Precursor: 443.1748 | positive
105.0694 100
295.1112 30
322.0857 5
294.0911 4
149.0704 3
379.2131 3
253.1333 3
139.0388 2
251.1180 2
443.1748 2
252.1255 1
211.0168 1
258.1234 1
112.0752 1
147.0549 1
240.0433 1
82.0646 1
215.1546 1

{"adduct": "[M+H]+", "neutral_mass": "442.1675", "formula": "C22H26N4O4S", "fragments": "322.0857 C14H16N3O4S+, 295.1112 C14H19N2O3S+, 105.0694 C8H9+", "name": "1-{[5-(3-METHYL-1H-PYRAZOL-5-YL)FURAN-2-YL]SULFONYL}-N-[(3-METHYLPHENYL)METHYL]PIPERIDINE-4-CARBOXAMIDE", "smiles": "Cc1cccc(CNC(=O)C2CCN(S(=O)(=O)c3ccc(-c4cc(C)[nH]n4)o3)CC2)c1", "instrument": "Orbitrap ID-X", "collision_energy": "NCE 30%"}
